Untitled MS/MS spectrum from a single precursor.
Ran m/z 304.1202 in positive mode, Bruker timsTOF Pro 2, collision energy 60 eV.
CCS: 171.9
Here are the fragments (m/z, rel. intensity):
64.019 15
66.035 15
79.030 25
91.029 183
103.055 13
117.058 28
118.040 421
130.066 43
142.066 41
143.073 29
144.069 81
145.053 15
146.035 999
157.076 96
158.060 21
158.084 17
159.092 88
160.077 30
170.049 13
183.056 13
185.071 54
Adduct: [M+H]+
Formula: C17H13N5O
Smiles: Cc1ccc(NC(=O)c2cnn3cccnc23)c2cccnc12
